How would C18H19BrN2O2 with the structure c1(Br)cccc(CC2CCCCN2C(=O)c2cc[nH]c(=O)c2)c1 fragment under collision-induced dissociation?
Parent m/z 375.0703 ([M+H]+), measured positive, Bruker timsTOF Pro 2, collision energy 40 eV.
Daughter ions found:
122.024:100
205.098:31
375.071:29
84.082:26
96.045:20
252.039:14
168.964:13
94.030:11
176.071:5
78.034:5
151.051:4
139.050:4
CCS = 174.2
